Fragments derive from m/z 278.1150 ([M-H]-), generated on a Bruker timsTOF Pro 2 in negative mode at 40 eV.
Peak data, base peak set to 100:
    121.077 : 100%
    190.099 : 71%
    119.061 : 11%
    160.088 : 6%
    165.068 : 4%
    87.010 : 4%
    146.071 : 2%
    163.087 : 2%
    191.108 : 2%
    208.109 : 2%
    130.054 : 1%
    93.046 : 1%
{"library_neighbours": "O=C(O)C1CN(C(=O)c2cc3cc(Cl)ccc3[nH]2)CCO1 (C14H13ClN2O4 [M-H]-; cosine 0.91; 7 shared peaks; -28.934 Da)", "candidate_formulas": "C13H17N3O4 (+1.3 ppm), C11H19F2N3OS (+2.1 ppm), C14H13N7 (-3.5 ppm); 16 CHNOPSFCl formulas within 10 ppm", "formula": "C13H17N3O4", "precursor_ion": "C13H16N3O4-", "fragments": "190.099 C10H12N3O-; 165.068 C8H9N2O2-; 160.088 C9H10N3-; 121.077 C7H9N2-; 119.061 C7H7N2-; 87.010 C3H3O3-", "rdbe": "7", "smiles": "O=C(O)C1CN(C(=O)c2n[nH]c3c2CCCC3)CCO1"}
